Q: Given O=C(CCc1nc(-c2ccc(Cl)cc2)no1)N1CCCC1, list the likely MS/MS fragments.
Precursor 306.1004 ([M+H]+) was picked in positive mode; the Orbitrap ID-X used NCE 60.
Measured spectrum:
high (over 30%): 55.0540 [C4H7+]; 98.0597 [C5H8NO+]; 100.0390; 126.0911 [C7H12NO+]; 154.0861 | mid (5 to 30%): 55.0176 [C3H3O+]; 70.0648 [C4H8N+]; 72.0441 [C3H6NO+]; 72.0804 [C4H10N+]; 84.0440 [C4H6NO+]; 98.0961 [C6H12N+]; 112.0390 | low (up to 5%): 56.0130 [C2H2NO+]; 56.0493 [C3H6N+]; 153.0213 [C7H6ClN2+]; 164.0261; 207.0325 [C10H8ClN2O+]
